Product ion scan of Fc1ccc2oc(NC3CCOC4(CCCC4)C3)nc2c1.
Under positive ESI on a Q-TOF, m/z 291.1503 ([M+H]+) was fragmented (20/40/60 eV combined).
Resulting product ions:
77.0399 5
79.0553 5
83.0304 6
85.0657 3
91.0551 2
93.0710 9
95.0866 7
109.1022 5
111.0253 11
121.1021 11
139.1124 13
152.0500 11
153.0467 100
165.0467 4
179.0624 85
191.0624 14
209.0730 44
291.1508 67
Collision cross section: 166.5
